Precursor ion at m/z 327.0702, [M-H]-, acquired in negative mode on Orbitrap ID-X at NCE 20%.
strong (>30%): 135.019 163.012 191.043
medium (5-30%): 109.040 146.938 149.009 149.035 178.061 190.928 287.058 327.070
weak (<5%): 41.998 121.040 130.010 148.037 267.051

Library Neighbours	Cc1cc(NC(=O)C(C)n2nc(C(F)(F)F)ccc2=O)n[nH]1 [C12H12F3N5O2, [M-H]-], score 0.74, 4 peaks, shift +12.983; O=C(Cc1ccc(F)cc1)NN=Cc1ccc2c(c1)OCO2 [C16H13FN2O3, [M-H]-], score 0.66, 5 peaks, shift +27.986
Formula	C13H11F3N4O3
Diagnostic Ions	41.998 = cyanate
Smiles	CC(C(=O)Nc1ncccc1O)n1nc(C(F)(F)F)ccc1=O
